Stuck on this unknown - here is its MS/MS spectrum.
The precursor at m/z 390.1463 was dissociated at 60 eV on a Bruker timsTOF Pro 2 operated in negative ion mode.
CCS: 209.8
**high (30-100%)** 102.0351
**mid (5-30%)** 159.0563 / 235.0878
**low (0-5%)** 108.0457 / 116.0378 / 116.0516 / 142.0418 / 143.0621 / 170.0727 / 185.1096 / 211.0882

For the [M-H]- case the neutral comes to 390.1463 + 1.0073 = 391.1536 Da.
formula_candidates=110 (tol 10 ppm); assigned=C22H21N3O4; error=+0.9 ppm; rdbe=14
Major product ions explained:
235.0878 C15H11N2O-, loss of C7H9NO3
159.0563 C9H7N2O-, loss of C13H13NO3
116.0378 C7H4N2-, loss of C15H16NO4
102.0351 C7H4N-, loss of C15H16N2O4
Answer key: 1-{4-[5-(4-methylphenyl)-1,3,4-oxadiazol-2-yl]benzoyl}piperidine-2-carboxylic acid (C22H21N3O4); SMILES Cc1ccc(-c2nnc(-c3ccc(C(=O)N4CCCCC4C(=O)O)cc3)o2)cc1
Spatial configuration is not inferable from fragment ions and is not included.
